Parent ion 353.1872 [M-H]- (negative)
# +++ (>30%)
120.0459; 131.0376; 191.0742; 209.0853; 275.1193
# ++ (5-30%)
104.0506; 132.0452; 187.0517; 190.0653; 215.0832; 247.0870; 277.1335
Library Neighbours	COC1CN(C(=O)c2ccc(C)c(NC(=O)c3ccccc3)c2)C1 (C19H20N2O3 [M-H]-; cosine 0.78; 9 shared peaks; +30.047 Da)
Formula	C21H26N2O3
Groups	amide; alcohol; benzene ring
Smiles	CCN(CC(C)(C)O)C(=O)c1ccc(C)c(NC(=O)c2ccccc2)c1
Name	3-benzamido-N-ethyl-N-(2-hydroxy-2-methylpropyl)-4-methylbenzamide
Instrument	Bruker timsTOF Pro 2
Collision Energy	60 eV
Ccs	190.6
